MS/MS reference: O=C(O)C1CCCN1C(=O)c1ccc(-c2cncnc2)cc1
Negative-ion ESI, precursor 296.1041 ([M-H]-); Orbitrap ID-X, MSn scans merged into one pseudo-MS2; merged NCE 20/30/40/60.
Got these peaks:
              m/e    norm. int. (%)        assignment
          296.103                22       C16H14N3O3-
          252.113                15        C15H14N3O-
          250.099                13        C15H12N3O-
          224.119                 5         C14H14N3-
          224.082                 6        C13H10N3O-
          222.067                10         C13H8N3O-
          196.088                17         C12H10N3-
          194.072                 5          C12H8N3-
          173.072                45
          155.061               100          C10H7N2-
          154.054                 7          C10H6N2-
          128.051                15            C9H6N-
